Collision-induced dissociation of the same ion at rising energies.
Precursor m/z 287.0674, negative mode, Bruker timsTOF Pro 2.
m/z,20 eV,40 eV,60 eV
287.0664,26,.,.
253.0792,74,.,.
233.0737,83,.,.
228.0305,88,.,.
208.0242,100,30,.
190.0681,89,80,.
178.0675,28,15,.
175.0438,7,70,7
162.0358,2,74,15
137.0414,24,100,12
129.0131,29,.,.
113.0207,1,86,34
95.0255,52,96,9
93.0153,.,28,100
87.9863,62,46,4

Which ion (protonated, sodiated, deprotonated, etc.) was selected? [M-H]-. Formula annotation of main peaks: 228.0305 C10H8F2NOS-; 208.0242 C10H7FNOS-; 178.0675 C10H9FNO-; 162.0358 C9H5FNO-; 129.0131 C4H5N2OS-; 113.0207 C6H3F2-; 87.9863 C2H2NOS-. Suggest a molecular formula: C12H14F2N2O2S. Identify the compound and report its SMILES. CC(NC(=O)CSCC(N)=O)c1ccc(F)cc1F.
